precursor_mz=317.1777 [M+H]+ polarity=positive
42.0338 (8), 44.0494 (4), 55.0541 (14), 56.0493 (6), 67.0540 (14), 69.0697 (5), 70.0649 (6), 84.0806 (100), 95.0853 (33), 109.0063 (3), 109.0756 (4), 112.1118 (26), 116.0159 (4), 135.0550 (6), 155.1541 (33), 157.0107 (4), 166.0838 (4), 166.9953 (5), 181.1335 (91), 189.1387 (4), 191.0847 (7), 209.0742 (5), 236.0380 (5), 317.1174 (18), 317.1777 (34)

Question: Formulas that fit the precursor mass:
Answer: C17H21FN4O (+1.5 ppm), C17H29FS2 (+3.0 ppm), C15H26FN2O2P (-3.7 ppm); 10 CHNOPSFCl formulas within 5 ppm
Question: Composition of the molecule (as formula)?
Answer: C17H21FN4O
Question: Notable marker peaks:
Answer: 70.0649 = pyrrolinium (proline/pyrrolidine immonium)
Question: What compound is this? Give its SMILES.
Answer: N#Cc1cc(NC(=O)N2CCC(CN3CCCC3)C2)ccc1F
Question: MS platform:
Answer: Orbitrap ID-X, MSn scans merged into one pseudo-MS2
Question: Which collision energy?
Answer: merged NCE 20/30/40/60
